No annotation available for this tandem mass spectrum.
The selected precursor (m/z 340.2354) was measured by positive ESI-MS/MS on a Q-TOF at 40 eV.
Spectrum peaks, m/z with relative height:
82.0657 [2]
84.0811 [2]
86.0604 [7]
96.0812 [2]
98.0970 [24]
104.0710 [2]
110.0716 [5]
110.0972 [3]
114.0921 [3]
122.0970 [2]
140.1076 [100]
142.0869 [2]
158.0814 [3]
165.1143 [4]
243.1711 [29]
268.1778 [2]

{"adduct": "[M+H]+", "neutral_mass": "339.2270", "precursor_ion": "C16H30N5O3+", "fragments": "243.1711 C12H23N2O3+, 165.1143 C8H13N4+, 140.1076 C8H14NO+, 110.0716 C5H8N3+, 98.0970 C6H12N+, 86.0604 C4H8NO+", "formula": "C16H29N5O3", "rdbe": "5", "groups": "amide; tertiary amine; morpholine", "smiles": "CCn1ncnc1CN1CC(COCC(=O)N(C)C)OC(C)(C)C1"}
